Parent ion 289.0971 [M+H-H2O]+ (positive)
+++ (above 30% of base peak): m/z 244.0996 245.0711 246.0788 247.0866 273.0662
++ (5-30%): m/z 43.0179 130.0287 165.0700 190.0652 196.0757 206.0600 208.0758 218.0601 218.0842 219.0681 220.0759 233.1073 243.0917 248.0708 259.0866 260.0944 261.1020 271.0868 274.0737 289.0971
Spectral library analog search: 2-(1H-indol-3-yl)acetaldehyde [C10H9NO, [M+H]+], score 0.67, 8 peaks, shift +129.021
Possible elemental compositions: C18H14N2O3 (-0.2 ppm), C15H18ClF3O (+1.8 ppm), C15H15FN2O4 (-3.9 ppm), C11H11FN8O2 (+4.9 ppm); 26 CHNOPSFCl formulas within 5 ppm
Deduce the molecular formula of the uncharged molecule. C18H14N2O3
Elemental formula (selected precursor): C18H13N2O2+
Molecular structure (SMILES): Cc1cc(NC(=O)c2ccccc2C(=O)c2ccccc2)no1
Proper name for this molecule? 2-benzoyl-N-(5-methyl-3-isoxazolyl)benzamide
Instrument: Orbitrap ID-X
Energy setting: 45% (normalized)
